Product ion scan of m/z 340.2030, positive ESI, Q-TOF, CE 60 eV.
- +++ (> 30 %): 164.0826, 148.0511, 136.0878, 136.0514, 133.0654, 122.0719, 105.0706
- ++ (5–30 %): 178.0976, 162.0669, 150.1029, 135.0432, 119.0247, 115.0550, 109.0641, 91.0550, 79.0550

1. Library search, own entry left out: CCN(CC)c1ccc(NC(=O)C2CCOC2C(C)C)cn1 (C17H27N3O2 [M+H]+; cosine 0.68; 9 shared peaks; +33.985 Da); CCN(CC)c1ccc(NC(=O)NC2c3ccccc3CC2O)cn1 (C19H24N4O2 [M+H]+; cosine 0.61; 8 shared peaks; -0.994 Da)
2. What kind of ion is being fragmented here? [M+H]+
3. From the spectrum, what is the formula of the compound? C20H25N3O2
4. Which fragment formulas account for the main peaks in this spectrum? 164.0826 C8H10N3O+, 162.0669 C8H8N3O+, 136.0878 C7H10N3+, 133.0654 C9H9O+, 105.0706 C8H9+
5. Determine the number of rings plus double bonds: 10
6. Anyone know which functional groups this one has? amide, benzene ring, pyridine
7. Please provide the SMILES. CCN(CC)c1ccc(NC(=O)CC2OCCc3ccccc32)cn1
